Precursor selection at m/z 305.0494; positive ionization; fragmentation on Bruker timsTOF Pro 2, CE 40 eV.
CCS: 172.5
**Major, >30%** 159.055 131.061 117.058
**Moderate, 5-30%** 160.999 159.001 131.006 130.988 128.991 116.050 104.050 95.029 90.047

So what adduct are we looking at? [M+H]+. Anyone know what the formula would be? C15H10ClFN2O2. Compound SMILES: N#Cc1ccc(NC(=O)COc2ccc(F)cc2Cl)cc1. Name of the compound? 2-(2-chloro-4-fluorophenoxy)-N-(4-cyanophenyl)acetamide.
